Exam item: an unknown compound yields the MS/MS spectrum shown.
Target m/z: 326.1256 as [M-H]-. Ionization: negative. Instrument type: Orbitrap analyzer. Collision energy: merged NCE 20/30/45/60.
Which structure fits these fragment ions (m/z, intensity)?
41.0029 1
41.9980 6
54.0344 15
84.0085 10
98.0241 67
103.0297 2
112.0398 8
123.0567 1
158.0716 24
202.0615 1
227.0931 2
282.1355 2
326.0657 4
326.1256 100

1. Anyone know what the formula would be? C16H17N5O3
2. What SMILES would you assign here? Cn1nc(-c2cccnc2)cc1CNC(=O)CN1C(=O)CCC1=O
